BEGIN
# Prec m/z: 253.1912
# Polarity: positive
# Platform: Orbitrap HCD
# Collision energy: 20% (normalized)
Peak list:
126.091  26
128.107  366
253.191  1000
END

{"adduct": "[M+H]+", "formula": "C14H24N2O2", "fragments": "128.107 C7H14NO+", "smiles": "NC1CCCC(C(=O)N2C3CCC2CC(O)C3)C1"}
